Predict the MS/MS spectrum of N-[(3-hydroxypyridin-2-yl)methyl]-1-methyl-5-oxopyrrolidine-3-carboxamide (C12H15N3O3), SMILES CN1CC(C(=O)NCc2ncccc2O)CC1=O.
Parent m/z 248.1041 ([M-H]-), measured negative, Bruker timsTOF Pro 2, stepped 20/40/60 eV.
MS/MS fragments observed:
(141.067,100); (248.103,30); (123.056,25); (98.024,22); (107.037,4)
